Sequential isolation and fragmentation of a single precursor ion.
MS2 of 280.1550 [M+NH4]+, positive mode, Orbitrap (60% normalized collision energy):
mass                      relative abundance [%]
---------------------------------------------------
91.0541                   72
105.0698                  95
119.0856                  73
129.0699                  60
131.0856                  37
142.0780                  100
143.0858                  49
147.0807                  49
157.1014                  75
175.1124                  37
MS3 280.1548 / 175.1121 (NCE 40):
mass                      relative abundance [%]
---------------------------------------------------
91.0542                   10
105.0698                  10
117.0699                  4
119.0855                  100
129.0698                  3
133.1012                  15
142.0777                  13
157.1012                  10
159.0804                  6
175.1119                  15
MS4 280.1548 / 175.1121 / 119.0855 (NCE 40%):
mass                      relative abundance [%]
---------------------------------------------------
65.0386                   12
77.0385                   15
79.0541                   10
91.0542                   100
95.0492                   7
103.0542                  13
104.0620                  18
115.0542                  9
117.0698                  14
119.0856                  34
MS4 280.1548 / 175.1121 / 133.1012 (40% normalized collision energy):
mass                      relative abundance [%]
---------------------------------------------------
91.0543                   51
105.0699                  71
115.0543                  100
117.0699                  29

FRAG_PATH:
C15H22NO4+, minus C3H7NO3 gives C12H15O+, minus C3H4O gives C9H11+
C15H22NO4+, minus C3H7NO3 gives C12H15O+, minus C2H2O gives C10H13+
FORMULA	C15H18O4
SMILES	C=C1C(=O)OC2C1CCC(C)=C1CCC(=O)OC12C
NAME	Psilostachyin B
